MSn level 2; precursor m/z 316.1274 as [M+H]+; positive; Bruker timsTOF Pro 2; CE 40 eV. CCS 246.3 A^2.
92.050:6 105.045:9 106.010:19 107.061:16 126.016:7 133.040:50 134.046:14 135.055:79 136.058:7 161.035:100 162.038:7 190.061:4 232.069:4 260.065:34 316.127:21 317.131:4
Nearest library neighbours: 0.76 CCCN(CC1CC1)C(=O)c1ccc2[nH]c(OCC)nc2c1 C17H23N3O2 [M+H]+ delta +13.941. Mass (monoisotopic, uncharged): 315.1195. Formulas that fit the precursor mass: C9H14FN9O3 (-0.8 ppm), C11H26ClN3OS2 (-1.5 ppm), C9H22N3O7P (+1.9 ppm), C14H16F3N3O2 (+2.1 ppm), C16H17N3O4 (-5.7 ppm); 44 CHNOPSFCl formulas within 10 ppm. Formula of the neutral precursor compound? C14H16F3N3O2. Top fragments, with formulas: 260.065 C10H9F3N3O2+; 161.035 C8H5N2O2+; 135.055 C7H7N2O+; 133.040 C7H5N2O+; 126.016 C3H3F3NO+; 107.061 C6H7N2+; 106.010 C3H2F2NO+; 92.050 C6H6N+. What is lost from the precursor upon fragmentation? C4H8 (butene) to 260.065. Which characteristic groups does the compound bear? amide; benzene ring; imidazole; trifluoromethyl. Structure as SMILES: CCCCN(CC(F)(F)F)C(=O)c1ccc2[nH]c(=O)[nH]c2c1. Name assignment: N-butyl-2-oxo-N-(2,2,2-trifluoroethyl)-2,3-dihydro-1H-1,3-benzodiazole-5-carboxamide.
